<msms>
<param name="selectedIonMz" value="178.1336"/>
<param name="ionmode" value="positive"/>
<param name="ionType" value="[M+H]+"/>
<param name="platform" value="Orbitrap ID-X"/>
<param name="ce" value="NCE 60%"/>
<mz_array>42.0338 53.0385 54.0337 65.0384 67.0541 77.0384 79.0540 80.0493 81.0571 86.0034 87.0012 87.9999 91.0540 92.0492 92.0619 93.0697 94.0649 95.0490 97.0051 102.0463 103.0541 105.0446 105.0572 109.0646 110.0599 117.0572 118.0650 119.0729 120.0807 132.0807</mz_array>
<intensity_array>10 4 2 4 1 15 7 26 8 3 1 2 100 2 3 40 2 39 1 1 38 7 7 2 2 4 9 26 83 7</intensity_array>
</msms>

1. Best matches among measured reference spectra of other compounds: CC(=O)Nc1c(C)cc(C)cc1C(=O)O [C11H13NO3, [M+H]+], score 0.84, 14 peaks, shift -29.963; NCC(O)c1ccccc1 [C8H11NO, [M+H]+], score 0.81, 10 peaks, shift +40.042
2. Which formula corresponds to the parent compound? C10H15N3
3. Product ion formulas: 120.0807 C8H10N+; 93.0697 C7H9+; 91.0540 C7H7+
4. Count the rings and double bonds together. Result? 5
5. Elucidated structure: c1(CN)cccc(CN=C(C)N)c1
